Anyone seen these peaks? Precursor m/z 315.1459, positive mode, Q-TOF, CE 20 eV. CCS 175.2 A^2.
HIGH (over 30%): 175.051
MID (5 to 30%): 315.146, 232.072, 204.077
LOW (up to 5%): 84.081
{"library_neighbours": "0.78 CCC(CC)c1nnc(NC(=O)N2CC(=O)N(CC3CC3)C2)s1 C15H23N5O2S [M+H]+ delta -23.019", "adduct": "[M+H]+", "candidate_formulas": "C16H18N4O3 (+2.3 ppm), C14H15FN8 (-5.6 ppm), C12H24ClFN2O4 (-7.1 ppm); 41 CHNOPSFCl formulas within 10 ppm", "formula": "C16H18N4O3", "groups": "amide, lactam, methoxy, pyridine, pyrazole", "smiles": "COc1cccn2ncc(C(=O)N3CC(=O)N(CC4CC4)C3)c12"}
